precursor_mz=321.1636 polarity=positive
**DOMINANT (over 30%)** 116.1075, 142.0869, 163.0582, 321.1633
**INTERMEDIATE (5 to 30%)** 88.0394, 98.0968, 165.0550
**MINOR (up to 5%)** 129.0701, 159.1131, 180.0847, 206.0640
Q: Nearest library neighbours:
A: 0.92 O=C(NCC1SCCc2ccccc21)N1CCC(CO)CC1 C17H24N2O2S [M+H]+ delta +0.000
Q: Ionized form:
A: [M+H]+
Q: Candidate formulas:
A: C17H24N2O2S (+1.5 ppm), C15H29O3PS (-3.7 ppm), C12H24F4N2OS (+5.5 ppm), C9H21ClN10O (-7.8 ppm), C11H24ClF3N4O (-8.6 ppm); 35 CHNOPSFCl formulas within 10 ppm
Q: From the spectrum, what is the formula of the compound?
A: C17H24N2O2S
Q: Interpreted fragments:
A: 163.0582 C10H11S+, 142.0869 C7H12NO2+, 116.1075 C6H14NO+
Q: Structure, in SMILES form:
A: C1CC(CO)CN(C(=O)NCC2SCCc3ccccc32)C1
Q: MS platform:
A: Bruker timsTOF Pro 2
Q: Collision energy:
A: 20 eV
Q: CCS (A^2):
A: 175.0
